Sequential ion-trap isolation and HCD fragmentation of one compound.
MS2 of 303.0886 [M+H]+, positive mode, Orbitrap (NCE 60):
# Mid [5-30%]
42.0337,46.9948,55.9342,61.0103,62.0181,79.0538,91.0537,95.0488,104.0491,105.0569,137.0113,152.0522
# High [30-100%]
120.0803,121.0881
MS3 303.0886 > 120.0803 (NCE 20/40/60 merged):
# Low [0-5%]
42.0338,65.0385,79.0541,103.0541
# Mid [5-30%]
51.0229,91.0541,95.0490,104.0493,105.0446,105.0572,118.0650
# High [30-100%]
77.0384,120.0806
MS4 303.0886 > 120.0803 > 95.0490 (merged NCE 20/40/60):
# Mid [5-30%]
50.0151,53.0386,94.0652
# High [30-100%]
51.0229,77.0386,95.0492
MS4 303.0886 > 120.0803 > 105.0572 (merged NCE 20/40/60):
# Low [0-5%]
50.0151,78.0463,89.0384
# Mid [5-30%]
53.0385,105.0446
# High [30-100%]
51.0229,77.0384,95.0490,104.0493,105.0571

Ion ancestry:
C12H14F3N4S+ -(C4H4F3N3S)-> C8H10N+ -(CH3)-> C7H7N+
Question: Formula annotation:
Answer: C12H13F3N4S
Question: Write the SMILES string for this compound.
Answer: CN(C)c1cccc(-n2c(C(F)(F)F)nn(C)c2=S)c1
